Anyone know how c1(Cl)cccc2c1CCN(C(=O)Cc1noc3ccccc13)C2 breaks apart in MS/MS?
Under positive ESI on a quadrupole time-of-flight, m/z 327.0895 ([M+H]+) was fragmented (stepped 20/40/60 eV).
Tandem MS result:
mz,intensity,formula
77.0394,117,C6H5+
102.0348,57,C7H4N+
104.0507,74,C7H6N+
115.0552,37,C9H7+
116.0624,42,C9H8+
117.0589,38,C8H7N+
132.0455,344,C8H6NO+
132.0821,45,C9H10N+
139.0318,75,C8H8Cl+
151.0321,39,C9H8Cl+
168.0583,875,C9H11ClN+
327.0895,999,C18H16ClN2O2+
Collision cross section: 176.7
